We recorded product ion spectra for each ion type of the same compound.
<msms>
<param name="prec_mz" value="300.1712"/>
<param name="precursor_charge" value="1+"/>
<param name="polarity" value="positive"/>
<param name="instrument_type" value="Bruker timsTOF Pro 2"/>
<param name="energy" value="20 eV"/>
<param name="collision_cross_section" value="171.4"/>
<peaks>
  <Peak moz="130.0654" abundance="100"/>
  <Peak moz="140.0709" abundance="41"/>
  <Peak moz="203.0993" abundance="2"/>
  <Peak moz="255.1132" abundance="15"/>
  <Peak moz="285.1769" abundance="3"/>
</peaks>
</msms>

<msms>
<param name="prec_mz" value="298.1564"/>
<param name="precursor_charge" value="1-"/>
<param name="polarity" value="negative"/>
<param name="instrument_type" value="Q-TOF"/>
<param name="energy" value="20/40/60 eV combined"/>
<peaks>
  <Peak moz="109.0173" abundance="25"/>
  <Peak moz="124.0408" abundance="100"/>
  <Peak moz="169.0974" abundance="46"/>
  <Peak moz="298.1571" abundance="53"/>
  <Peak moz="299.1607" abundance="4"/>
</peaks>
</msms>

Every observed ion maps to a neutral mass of 299.1639 from 300.1712 as [M+H]+; 299.1637 from 298.1564 as [M-H]-.
formula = C17H21N3O2
fragments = from the [M-H]- precursor, 169.0974 C8H13N2O2-, 124.0408 C6H6NO2-
smiles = CN(C)C(=O)C1CC1C(=O)N(C)Cc1cccc2[nH]ccc12
name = (1S,2R)-N1-[(1H-indol-4-yl)methyl]-N1,N2,N2-trimethylcyclopropane-1,2-dicarboxamide
